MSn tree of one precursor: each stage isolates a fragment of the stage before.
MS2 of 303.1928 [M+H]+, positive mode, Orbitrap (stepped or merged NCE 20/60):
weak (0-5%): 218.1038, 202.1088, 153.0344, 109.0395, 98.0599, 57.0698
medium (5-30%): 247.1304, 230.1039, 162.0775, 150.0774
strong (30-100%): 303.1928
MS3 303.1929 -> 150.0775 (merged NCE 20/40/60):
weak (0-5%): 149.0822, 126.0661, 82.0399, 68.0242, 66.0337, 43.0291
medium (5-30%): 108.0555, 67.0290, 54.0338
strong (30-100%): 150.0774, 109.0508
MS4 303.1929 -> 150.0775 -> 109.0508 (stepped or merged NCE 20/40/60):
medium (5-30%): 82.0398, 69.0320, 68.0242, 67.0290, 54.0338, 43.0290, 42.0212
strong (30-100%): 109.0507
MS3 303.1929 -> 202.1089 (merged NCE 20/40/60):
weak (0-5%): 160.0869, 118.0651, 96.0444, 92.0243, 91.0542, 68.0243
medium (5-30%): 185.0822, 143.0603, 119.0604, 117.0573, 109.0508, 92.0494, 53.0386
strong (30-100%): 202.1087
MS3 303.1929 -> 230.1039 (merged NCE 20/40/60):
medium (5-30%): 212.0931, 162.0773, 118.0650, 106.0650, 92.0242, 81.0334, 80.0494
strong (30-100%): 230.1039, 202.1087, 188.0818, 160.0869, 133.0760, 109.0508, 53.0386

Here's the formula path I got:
C15H23N6O+ -(C9H15NO)-> C6H8N5+ -(C2H3N)-> C4H5N4+
C15H23N6O+ -(C5H11NO)-> C10H12N5+
C15H23N6O+ -(C4H11N)-> C11H12N5O+
From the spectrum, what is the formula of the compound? C15H22N6O
Resolved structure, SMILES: Cc1cc(N2CCC(C(=O)NC(C)(C)C)C2)n2ncnc2n1
